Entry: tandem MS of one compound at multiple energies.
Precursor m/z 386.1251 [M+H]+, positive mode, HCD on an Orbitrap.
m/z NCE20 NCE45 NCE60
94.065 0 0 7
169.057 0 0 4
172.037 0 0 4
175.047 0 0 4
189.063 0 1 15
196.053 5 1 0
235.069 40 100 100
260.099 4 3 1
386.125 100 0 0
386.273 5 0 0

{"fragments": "189.063 C8H8F3N2+", "formula": "C16H18F3N5OS", "smiles": "O=C(c1nc(C(F)(F)F)n2c1CCCC2)N1CCN(c2nccs2)CC1"}
